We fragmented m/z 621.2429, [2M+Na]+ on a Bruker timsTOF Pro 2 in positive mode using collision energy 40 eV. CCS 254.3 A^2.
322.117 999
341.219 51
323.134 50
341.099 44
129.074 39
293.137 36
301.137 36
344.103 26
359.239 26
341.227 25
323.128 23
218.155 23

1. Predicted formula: C16H17N3O3
2. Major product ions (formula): 322.117 C16H17N3NaO3+
